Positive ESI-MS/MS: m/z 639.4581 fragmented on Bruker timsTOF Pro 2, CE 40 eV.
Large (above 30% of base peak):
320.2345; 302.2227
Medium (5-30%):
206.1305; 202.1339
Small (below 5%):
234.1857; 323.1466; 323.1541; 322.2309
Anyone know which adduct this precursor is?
[2M+H]+
Neutral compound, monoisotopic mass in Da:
319.2260
Which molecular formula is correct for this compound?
C18H29N3O2
Annotate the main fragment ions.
320.2345 C18H30N3O2+; 302.2227 C18H28N3O+; 234.1857 C15H24NO+; 206.1305 C11H16N3O+; 202.1339 C12H16N3+
What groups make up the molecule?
amide; alcohol; piperidine; imidazole
Annotated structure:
O=C(CCn1ccnc1)N1CCCCC1CC1(O)CCCCC1
